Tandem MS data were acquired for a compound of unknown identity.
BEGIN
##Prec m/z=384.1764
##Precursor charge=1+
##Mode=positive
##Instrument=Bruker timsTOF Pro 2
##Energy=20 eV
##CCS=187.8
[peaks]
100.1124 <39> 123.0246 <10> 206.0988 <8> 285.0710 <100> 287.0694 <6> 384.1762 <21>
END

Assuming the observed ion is [M+H]+, M is 384.1764 - 1.0073 = 383.1691 Da.
Mass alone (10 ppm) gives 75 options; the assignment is C18H26FN3O3S, error +3.2 ppm, RDBE 7.
Identify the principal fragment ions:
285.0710 C12H14FN2O3S+, loss of C6H13N
123.0246 C7H4FO+, loss of C11H23N3O2S
100.1124 C6H14N+, loss of C12H13FN2O3S
Parts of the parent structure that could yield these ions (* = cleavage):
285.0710 *S(=O)(=O)NC1CCN(C(=O)c2ccccc2F)CC1
123.0246 *C(=O)c1ccccc1F
100.1124 *N1CCCCCC1
The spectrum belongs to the C18H26FN3O3S compound O=C(c1ccccc1F)N1CCC(NS(=O)(=O)N2CCCCCC2)CC1.
